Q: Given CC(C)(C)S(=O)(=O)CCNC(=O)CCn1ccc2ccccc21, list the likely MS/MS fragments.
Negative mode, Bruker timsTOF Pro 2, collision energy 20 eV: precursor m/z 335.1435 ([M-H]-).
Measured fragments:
63.963:36 121.033:999 135.048:30 187.089:160 279.081:437 335.143:122
